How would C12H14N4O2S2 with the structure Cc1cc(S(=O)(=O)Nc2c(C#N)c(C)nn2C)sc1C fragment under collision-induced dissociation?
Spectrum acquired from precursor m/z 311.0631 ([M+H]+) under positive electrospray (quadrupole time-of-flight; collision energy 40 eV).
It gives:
|Product m/z|Relative (%)|
|:-:|:-:|
|77.039|3|
|93.045|4|
|99.027|52|
|108.056|15|
|111.027|31|
|127.022|100|
|135.067|84|
|137.082|4|
|158.993|6|
|174.989|28|
|199.028|15|
CCS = 166.9
